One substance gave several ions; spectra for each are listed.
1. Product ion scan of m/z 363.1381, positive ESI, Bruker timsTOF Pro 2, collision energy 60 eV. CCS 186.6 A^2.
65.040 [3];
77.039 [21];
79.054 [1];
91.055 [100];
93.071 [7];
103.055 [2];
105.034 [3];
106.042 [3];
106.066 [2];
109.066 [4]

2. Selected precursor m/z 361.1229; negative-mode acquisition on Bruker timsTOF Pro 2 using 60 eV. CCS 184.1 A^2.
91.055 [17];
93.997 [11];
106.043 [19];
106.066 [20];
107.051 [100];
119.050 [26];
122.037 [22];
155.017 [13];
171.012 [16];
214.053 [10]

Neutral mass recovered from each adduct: 362.1308 from 363.1381 as [M+H]+, 362.1302 from 361.1229 as [M-H]-.
- What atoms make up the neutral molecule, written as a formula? C18H22N2O4S
- Product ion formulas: from the [M-H]- precursor, 119.050 C8H7O-; 107.051 C7H7O-; 106.066 C7H8N-; 106.043 C7H6O-; 91.055 C7H7-
- Write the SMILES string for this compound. COc1ccc(C)cc1S(=O)(=O)N(C)CC(=O)Nc1ccc(C)cc1
